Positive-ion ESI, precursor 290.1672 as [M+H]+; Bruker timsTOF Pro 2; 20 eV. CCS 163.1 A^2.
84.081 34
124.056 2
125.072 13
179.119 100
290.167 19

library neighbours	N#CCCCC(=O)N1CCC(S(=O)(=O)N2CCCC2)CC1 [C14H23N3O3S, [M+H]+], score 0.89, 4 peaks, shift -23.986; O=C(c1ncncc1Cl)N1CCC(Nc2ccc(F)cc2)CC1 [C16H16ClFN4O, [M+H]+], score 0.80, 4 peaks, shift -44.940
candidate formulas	C16H20FN3O (+3.1 ppm), C15H25ClFNO (-3.3 ppm), C16H23N3S (-4.7 ppm), C10H22F3N3O3 (-4.9 ppm), C19H19N3 (+7.0 ppm); 13 CHNOPSFCl formulas within 10 ppm
formula	C16H20FN3O
rdbe	8
smiles	N#CCCCC(=O)N1CCC(Nc2ccccc2F)CC1
